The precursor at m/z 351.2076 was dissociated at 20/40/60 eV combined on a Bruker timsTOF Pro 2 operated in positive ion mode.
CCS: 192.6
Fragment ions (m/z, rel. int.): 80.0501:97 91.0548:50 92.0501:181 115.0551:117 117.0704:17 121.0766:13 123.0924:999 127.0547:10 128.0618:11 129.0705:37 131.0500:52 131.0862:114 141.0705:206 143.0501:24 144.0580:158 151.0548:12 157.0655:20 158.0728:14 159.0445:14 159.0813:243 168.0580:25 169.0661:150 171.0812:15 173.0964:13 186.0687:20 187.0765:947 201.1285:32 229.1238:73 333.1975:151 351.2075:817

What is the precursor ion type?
[M+H]+
From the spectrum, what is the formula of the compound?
C22H26N2O2
Assigned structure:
CC(C)c1ccc2c(c1)C1(CCO2)CC1C(=O)N(C)Cc1ccccn1
